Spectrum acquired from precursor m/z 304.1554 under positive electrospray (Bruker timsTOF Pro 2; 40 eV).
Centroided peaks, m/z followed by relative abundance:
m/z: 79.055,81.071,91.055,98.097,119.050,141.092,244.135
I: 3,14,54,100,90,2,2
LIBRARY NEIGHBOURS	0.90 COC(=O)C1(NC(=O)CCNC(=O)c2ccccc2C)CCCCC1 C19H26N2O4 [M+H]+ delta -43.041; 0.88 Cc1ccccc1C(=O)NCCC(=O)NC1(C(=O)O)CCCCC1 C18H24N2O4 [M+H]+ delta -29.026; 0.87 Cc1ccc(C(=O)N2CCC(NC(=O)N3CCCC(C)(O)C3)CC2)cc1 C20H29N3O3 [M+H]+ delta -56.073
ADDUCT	[M+H]+
FORMULA	C17H21NO4
NAME	methyl 1-(2,3-dihydro-1-benzofuran-2-amido)cyclohexane-1-carboxylate
SMILES	O(C)C(=O)C1(NC(=O)C2Cc3ccccc3O2)CCCCC1
